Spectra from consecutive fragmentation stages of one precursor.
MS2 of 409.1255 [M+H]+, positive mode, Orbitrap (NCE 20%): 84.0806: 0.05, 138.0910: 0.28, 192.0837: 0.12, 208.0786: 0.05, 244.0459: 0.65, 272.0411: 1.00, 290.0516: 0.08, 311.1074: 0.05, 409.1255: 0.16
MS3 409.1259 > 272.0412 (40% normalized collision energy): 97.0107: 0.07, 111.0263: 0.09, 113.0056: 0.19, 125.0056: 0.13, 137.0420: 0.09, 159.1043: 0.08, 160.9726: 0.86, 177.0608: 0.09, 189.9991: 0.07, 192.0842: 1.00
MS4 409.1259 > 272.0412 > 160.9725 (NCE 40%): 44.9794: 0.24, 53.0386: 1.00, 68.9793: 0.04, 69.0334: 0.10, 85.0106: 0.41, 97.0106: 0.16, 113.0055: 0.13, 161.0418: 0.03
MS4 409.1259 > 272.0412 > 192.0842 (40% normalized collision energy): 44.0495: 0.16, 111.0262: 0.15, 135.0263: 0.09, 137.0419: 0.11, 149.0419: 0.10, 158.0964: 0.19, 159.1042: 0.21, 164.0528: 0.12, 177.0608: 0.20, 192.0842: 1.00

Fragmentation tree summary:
C19H25N2O4S2+ -(C8H11NO)-> C11H14NO3S2+ -(C6H9NO)-> C5H5O2S2+
Q: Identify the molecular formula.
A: C19H24N2O4S2
Q: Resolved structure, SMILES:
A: COc1ccc(NC(=O)C2CCCN(S(=O)(=O)c3ccc(C)s3)C2)cc1C
